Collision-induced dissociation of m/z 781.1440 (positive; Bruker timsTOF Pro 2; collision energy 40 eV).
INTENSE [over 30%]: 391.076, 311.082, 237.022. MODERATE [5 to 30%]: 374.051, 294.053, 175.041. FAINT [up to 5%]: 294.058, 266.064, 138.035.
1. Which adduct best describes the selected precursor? [2M+H]+
2. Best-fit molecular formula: C18H15FN2O5S
3. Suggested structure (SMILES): CS(=O)(=O)Cc1c(C(=O)Nc2ccc(F)c(C(N)=O)c2)oc2ccccc12
